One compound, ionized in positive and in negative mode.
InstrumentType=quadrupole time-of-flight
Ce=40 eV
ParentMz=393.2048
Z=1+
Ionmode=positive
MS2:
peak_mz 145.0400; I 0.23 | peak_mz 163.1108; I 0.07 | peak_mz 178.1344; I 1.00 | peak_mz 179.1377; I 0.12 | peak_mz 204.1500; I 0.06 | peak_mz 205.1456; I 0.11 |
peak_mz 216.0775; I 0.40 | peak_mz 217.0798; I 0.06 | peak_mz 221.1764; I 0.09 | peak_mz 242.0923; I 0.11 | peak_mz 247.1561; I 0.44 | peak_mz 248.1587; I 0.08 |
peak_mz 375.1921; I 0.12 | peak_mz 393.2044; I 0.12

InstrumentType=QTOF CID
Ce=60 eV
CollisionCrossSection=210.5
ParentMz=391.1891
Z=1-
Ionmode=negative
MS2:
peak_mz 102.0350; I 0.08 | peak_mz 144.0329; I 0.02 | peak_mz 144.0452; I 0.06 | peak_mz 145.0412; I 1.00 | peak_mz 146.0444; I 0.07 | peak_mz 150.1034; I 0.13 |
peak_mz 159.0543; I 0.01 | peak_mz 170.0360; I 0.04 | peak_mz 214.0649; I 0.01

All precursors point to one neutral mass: 392.1975 from 393.2048 as [M+H]+, 392.1964 from 391.1891 as [M-H]-.
1. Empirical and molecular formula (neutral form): C21H24N6O2
2. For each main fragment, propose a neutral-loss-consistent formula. from the [M-H]- precursor, 170.0360 C9H4N3O-, 150.1034 C8H12N3-, 145.0412 C8H5N2O-, 102.0350 C7H4N-
3. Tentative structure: Cc1cc(C(C)C)nc(N2CCN(C(=O)c3nc4ccccc4c(=O)[nH]3)CC2)n1
4. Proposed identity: 2-{4-[4-methyl-6-(propan-2-yl)pyrimidin-2-yl]piperazine-1-carbonyl}-3,4-dihydroquinazolin-4-one
